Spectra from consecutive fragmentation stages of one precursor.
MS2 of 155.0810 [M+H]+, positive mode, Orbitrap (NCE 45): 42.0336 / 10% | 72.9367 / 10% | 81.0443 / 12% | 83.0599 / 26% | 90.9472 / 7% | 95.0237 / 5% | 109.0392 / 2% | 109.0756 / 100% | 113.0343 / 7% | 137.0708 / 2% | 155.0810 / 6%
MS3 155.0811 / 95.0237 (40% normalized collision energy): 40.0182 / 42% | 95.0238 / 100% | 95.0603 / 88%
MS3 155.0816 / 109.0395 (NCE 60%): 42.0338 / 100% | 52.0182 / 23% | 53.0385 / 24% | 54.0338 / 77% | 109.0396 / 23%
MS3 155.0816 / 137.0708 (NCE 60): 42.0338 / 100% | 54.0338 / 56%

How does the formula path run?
C7H11N2O2+, minus C3H8O gives C4H3N2O+
C7H11N2O2+, minus C2H6O gives C5H5N2O+
C7H11N2O2+, minus H2O gives C7H9N2O+
1. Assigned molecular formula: C7H10N2O2
2. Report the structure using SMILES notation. CCc1nn(C)cc1C(=O)O
